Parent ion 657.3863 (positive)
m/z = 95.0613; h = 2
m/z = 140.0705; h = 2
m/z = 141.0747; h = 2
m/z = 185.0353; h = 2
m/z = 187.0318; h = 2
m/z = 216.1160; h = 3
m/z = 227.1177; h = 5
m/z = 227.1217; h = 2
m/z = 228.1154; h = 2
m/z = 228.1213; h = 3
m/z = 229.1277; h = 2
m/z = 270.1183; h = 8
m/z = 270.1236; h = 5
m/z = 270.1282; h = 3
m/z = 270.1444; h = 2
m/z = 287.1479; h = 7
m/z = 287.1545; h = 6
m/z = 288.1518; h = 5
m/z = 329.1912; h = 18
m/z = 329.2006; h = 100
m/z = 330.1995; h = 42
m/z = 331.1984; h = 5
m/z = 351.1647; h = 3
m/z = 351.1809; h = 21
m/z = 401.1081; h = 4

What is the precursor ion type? [2M+H]+
Give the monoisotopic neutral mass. 328.1899
Identify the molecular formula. C18H24N4O2
Structure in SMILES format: c1(CN2CCC3C(C2)NC(=O)N3C(C)C)ccc(C#N)c(OC)c1
MS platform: Bruker timsTOF Pro 2
Collision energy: stepped 20/40/60 eV
Collision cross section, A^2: 244.1
